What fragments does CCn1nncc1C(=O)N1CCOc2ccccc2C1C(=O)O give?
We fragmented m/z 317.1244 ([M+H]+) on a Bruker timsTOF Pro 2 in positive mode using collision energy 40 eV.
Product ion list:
large: m/z 148.077
medium: m/z 243.089,146.061,139.062,131.050,121.066,111.056,96.020,91.055
small: m/z 317.126,215.082,192.066,176.072,167.094,160.075,133.029,120.045,119.049,107.050,81.045
